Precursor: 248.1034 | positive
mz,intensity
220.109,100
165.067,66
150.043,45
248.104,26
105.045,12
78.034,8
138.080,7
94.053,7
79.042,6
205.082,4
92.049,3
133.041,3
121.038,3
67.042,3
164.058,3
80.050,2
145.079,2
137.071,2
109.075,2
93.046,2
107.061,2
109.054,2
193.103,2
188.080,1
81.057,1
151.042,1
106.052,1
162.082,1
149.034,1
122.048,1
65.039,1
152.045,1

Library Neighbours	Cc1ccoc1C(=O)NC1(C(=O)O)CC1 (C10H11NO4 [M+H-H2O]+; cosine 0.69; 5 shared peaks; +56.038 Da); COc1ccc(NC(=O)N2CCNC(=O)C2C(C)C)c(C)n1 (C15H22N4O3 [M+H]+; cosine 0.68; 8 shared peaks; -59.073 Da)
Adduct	[M+H-NH3]+
Neutral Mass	264.1222
Formula	C12H16N4O3
Fragments	220.109 C11H14N3O2+; 165.067 C8H9N2O2+; 150.043 C7H6N2O2+
Neutral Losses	CO (carbon monoxide) to 220.109
Smiles	COc1ncc(C)cc1NC(=O)NC1(C(N)=O)CC1
Instrument	Bruker timsTOF Pro 2
Collision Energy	stepped 20/40/60 eV
Ccs	154.5
